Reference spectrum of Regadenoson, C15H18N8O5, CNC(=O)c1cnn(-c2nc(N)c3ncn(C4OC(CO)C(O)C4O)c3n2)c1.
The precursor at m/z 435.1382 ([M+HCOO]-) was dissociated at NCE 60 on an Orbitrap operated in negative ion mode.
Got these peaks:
| m/z | rel. int. | ion |
|---|---|---|
| 44.9980 | 6 |  |
| 66.0096 | 3 |  |
| 107.0361 | 4 |  |
| 124.0514 | 2 | C5H6N3O- |
| 132.0313 | 74 | C5H2N5- |
| 133.0153 | 9 |  |
| 149.0577 | 7 |  |
| 173.0576 | 13 |  |
| 199.0366 | 11 |  |
| 200.0682 | 21 |  |
| 226.0473 | 3 |  |
| 230.0786 | 8 |  |
| 257.0893 | 100 |  |
